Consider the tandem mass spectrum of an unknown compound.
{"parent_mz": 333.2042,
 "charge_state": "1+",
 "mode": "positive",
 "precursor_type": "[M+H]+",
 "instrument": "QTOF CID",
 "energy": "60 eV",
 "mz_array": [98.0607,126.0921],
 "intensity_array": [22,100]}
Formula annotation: C16H24N6O2
rdbe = 8
Annotation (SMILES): CCN1CCOC(CNC(=O)Cc2ccn[nH]2)C1c1nccn1C
